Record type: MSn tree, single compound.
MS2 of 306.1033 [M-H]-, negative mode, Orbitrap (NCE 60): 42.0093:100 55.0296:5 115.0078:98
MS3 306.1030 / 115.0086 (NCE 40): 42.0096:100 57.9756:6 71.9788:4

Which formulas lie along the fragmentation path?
C13H16N5O2S-, minus C11H13NO2 gives C2H3N4S-
1. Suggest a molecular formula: C13H17N5O2S
2. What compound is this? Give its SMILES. CCOc1ccc(NC(=O)C(C)Sc2nnnn2C)cc1
3. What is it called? N-(4-ethoxyphenyl)-2-[(1-methyl-1H-tetrazol-5-yl)thio]propanamide
